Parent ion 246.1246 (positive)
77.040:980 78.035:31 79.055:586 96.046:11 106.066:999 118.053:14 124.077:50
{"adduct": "[M+H]+", "formula": "C13H15N3O2", "smiles": "CCc1ccnc(C(=O)NCc2cnoc2C)c1", "instrument": "Bruker timsTOF Pro 2", "collision_energy": "60 eV", "ccs": "163.0"}
